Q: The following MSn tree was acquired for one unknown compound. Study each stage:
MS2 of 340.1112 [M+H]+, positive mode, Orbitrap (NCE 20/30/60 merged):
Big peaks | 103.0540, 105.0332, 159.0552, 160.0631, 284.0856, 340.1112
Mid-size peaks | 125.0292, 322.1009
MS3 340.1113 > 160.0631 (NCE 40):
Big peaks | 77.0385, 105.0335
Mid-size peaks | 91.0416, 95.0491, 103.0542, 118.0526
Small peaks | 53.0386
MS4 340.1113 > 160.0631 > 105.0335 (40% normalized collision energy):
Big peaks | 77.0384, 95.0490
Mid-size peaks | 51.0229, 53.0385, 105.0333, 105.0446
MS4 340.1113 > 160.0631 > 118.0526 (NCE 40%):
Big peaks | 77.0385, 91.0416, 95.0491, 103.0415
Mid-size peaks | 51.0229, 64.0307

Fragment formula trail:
C18H18N3O2S+ -(C9H10NOS)-> C9H8N2O+ -(C2H3N2)-> C7H5O+
C18H18N3O2S+ -(C9H10NOS)-> C9H8N2O+ -(C2H2O)-> C7H6N2+
1. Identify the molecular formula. C18H17N3O2S
2. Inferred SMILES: c1(-c2nnc(CSc3ccc(NC(=O)CC)cc3)o2)ccccc1
3. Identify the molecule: N-(4-{[(5-PHENYL-1,3,4-OXADIAZOL-2-YL)METHYL]SULFANYL}PHENYL)PROPANAMIDE
